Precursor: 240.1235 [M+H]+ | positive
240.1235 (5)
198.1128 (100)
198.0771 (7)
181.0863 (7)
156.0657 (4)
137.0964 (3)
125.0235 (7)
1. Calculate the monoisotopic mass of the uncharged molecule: 239.1158
2. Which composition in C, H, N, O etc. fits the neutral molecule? C12H17NO4
3. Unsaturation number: 5
4. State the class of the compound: Pyrans / Pyranones and derivatives
5. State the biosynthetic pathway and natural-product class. Polyketides > Cyclic polyketides
6. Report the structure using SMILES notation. COc1cc(C(NC(C)=O)C(C)C)oc(=O)c1
7. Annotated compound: Campyrone C
8. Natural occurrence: Aspergillus niger
9. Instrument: Orbitrap ID-X
10. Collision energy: NCE 15%
